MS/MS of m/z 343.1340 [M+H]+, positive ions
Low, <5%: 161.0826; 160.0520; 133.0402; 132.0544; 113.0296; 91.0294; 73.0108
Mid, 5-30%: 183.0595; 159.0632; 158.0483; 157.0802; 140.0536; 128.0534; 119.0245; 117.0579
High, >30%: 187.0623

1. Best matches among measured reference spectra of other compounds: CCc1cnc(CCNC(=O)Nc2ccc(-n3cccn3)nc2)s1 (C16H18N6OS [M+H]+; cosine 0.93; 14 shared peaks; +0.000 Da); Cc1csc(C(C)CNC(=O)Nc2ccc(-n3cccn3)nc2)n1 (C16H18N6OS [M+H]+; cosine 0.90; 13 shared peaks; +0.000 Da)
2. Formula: C16H18N6OS
3. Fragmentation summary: 187.0623 C9H7N4O+, 183.0595 C8H11N2OS+, 161.0826 C8H9N4+, 157.0802 C7H13N2S+, 140.0536 C7H10NS+, 133.0402 C7H5N2O+, 128.0534 C6H10NS+, 119.0245 C6H3N2O+
4. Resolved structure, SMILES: Cc1cnc(C(C)CNC(=O)Nc2ccc(-n3cccn3)nc2)s1
5. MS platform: Bruker timsTOF Pro 2
6. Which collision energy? stepped 20/40/60 eV
7. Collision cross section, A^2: 185.9
